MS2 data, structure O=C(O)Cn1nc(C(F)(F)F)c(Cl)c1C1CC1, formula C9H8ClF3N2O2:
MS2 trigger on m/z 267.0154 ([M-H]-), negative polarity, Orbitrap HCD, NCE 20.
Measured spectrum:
139.036,0.05 159.042,0.21 187.048,1.00 223.025,0.56 267.015,0.12.
